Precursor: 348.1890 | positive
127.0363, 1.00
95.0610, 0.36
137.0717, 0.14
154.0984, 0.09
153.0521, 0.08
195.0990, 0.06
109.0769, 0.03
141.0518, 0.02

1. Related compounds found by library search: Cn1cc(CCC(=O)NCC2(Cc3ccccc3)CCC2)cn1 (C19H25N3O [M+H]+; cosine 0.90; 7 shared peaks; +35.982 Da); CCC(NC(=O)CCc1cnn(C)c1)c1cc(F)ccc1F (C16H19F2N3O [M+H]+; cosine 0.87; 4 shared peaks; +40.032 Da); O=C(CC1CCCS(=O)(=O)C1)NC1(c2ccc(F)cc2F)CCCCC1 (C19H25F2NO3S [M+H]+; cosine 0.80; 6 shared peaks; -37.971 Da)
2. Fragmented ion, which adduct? [M+H]+
3. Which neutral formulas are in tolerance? C19H23F2N3O (+2.3 ppm), C9H21F4N9O (+3.5 ppm), C11H27F2N5O3S (+4.2 ppm), C13H25F4N3O3 (-4.3 ppm), C14H26FN5O2S (+7.5 ppm); 36 CHNOPSFCl formulas within 10 ppm
4. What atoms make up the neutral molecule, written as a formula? C19H23F2N3O
5. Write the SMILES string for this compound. Cn1nccc1CCC(=O)NC1(c2ccc(F)cc2F)CCCCC1
6. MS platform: Bruker timsTOF Pro 2
7. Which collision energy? 40 eV
8. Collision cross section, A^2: 177.6
